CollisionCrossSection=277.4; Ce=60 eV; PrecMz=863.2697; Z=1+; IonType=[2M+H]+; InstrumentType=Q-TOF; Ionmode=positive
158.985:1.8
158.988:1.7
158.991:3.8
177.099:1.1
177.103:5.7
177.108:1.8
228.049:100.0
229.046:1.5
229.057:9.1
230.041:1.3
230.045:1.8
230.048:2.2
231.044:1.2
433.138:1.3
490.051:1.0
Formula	C21H22FN3O4S
Precursor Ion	C42H45F2N6O8S2+
Fragments	228.049 C10H11FNO2S+; 158.991 C6H4FO2S+
Smiles	O=C(Nc1cccc(N2CCCC2=O)c1)C1CCCN1S(=O)(=O)c1ccc(F)cc1
